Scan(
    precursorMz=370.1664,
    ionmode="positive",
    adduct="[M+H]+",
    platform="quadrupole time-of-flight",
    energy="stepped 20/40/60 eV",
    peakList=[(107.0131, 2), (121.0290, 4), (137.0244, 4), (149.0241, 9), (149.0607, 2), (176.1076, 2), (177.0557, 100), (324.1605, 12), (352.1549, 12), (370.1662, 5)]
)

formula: C21H23NO5
smiles: CCC(CNC(=O)c1ccc2c(c1)OCCCO2)(C(=O)O)c1ccccc1
